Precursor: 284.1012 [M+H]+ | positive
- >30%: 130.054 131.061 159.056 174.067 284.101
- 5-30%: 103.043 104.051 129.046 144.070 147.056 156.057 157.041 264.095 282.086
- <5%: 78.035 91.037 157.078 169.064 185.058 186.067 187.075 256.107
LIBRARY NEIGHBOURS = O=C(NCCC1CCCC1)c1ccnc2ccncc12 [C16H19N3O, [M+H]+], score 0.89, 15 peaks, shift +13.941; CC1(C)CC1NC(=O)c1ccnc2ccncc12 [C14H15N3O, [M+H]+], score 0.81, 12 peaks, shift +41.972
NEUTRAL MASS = 283.0932
FORMULA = C13H12F3N3O
PRECURSOR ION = C13H13F3N3O+
FRAGMENTS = 264.095 C13H12F2N3O+; 256.107 C12H13F3N3+; 174.067 C9H8N3O+; 159.056 C9H7N2O+; 157.041 C9H5N2O+
NEUTRAL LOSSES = FH (hydrogen fluoride) to 264.095, CO (carbon monoxide) to 256.107
SMILES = O=C(NCCCC(F)(F)F)c1ccnc2ccncc12
INSTRUMENT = Bruker timsTOF Pro 2
COLLISION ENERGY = 40 eV
CCS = 161.2
